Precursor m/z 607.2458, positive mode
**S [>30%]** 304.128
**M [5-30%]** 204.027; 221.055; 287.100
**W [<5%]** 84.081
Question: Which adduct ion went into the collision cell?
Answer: [2M+H]+
Question: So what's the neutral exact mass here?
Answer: 303.1195
Question: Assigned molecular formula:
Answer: C13H16F3N3O2
Question: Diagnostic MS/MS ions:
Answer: 84.081 = tetrahydropyridinium (piperidine type)
Question: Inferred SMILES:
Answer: C1CN(C(=O)c2ncccc2OCC(F)(F)F)CCC1N
Question: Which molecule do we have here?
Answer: 1-[3-(2,2,2-trifluoroethoxy)pyridine-2-carbonyl]piperidin-4-amine
Question: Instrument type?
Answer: Bruker timsTOF Pro 2
Question: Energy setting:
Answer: stepped 20/40/60 eV
Question: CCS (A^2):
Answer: 229.5
